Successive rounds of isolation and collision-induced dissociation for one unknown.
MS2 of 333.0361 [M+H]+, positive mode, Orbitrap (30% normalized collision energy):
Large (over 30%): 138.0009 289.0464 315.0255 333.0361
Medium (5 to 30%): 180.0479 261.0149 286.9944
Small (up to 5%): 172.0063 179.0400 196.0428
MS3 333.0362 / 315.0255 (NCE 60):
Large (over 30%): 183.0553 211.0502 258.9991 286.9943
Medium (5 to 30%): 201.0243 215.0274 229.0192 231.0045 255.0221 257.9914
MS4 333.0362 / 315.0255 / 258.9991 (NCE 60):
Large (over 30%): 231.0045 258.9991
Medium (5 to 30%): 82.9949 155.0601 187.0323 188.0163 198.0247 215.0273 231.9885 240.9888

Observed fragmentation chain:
C15H13N2O3S2+, minus H2O gives C15H11N2O2S2+, minus C3H4O gives C12H7N2OS2+
Neutral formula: C15H12N2O3S2
Inferred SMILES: CCOc1ccc2nc(Sc3ncccc3C(=O)O)sc2c1
